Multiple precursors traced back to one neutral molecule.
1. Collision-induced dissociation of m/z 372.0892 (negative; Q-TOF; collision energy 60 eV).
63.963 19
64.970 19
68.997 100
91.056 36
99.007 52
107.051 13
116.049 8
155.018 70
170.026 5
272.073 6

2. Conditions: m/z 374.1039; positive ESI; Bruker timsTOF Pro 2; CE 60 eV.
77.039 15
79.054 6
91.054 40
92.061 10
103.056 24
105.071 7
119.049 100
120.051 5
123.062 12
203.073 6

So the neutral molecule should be 373.0965 from 372.0892 as [M-H]-, 373.0966 from 374.1039 as [M+H]+.
1. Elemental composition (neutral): C17H18F3NO3S
2. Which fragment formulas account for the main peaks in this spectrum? from the [M+H]+ precursor, 119.049 C8H7O+; 91.054 C7H7+; 79.054 C6H7+; 77.039 C3H6FO+
3. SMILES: Cc1ccc(S(=O)(=O)NCc2ccc(COCC(F)(F)F)cc2)cc1
